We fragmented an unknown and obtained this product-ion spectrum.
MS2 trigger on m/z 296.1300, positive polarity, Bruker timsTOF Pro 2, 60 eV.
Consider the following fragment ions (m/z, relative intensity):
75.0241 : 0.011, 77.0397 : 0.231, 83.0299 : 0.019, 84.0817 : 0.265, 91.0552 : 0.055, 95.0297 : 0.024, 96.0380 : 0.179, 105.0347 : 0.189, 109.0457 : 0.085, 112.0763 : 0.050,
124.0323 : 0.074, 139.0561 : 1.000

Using [M+H]+, the arithmetic 296.1300 - 1.0073 gives 295.1227 Da for M.
Taking C15H18FNO4 from the 27 candidates at 10 ppm (+2.5 ppm error, RDBE 7).
The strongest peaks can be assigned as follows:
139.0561 C8H8FO+, loss of C7H11NO3
124.0323 C7H5FO+, loss of C8H14NO3
112.0763 C6H10NO+, loss of C9H9FO3
109.0457 C7H6F+, loss of C8H13NO4; fluorobenzyl
96.0380 C6H5F+, loss of C9H14NO4
84.0817 C5H10N+, loss of C10H9FO4; tetrahydropyridinium (piperidine type)
For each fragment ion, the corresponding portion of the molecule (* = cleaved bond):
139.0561 *Cc1ccc(OC)c(F)c1
124.0323 *c1ccc(OC)c(F)c1
109.0457 *Cc1ccc(*)c(F)c1
96.0380 *c1ccc(*)c(F)c1
Formula C15H18FNO4 - structure COc1ccc(CC(=O)N2CCCC(C(=O)O)C2)cc1F.
